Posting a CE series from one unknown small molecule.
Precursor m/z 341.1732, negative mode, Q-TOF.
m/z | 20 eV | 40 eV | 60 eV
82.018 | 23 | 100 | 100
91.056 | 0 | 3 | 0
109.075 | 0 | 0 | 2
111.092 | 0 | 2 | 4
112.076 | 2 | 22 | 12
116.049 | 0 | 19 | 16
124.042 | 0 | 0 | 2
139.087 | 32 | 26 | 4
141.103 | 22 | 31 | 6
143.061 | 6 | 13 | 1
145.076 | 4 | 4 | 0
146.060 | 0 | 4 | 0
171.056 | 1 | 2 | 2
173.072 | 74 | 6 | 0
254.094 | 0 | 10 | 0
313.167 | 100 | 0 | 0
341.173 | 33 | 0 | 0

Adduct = [M-H]-
Fragments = 313.167 C17H21N4O2-; 143.061 C9H7N2-; 141.103 C7H13N2O-; 139.087 C7H11N2O-; 116.049 C8H6N-; 112.076 C6H10NO-
Formula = C17H22N6O2
Name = N-(1-benzyl-1H-1,2,3-triazol-4-yl)-3-oxo-2-(propan-2-yl)piperazine-1-carboxamide
Smiles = CC(C)C1C(=O)NCCN1C(=O)Nc1cn(Cc2ccccc2)nn1
